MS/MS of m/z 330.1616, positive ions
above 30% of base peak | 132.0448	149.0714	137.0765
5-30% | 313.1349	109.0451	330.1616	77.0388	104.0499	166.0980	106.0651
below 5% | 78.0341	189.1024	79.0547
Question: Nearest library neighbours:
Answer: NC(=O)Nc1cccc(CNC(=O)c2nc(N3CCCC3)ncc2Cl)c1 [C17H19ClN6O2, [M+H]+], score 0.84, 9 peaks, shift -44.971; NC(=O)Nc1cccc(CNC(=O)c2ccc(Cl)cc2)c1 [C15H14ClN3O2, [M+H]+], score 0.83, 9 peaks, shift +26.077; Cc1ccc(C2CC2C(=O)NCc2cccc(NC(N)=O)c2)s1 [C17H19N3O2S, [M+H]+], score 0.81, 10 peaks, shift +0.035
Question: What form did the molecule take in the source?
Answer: [M+H]+
Question: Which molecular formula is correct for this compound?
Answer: C18H20FN3O2
Question: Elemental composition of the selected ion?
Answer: C18H21FN3O2+
Question: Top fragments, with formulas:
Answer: 313.1349 C18H18FN2O2+, 166.0980 C8H12N3O+, 149.0714 C8H9N2O+, 137.0765 C9H10F+, 132.0448 C8H6NO+, 109.0451 C7H6F+, 104.0499 C7H6N+, 77.0388 C6H5+
Question: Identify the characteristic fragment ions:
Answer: 109.0451 = fluorobenzyl, 77.0388 = phenyl
Question: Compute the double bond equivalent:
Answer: 10
Question: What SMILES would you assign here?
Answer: CC(C)(C(=O)NCc1cccc(NC(N)=O)c1)c1ccccc1F
Question: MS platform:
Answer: Bruker timsTOF Pro 2
Question: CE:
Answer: 20/40/60 eV combined
Question: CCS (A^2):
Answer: 174.9
